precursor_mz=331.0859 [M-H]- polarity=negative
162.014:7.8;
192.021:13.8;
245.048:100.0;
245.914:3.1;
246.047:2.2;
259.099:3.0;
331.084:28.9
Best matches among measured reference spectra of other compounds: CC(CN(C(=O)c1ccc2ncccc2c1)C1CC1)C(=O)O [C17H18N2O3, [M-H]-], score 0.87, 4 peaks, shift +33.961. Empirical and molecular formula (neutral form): C17H17ClN2O3. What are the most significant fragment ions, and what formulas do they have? 259.099 C15H16ClN2-, 245.048 C13H10ClN2O-, 192.021 C10H7ClNO-. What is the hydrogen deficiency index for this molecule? 10. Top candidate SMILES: CC(CN(C(=O)c1ccc2ccc(Cl)cc2n1)C1CC1)C(=O)O. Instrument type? Bruker timsTOF Pro 2. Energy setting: 20 eV. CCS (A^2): 190.2.
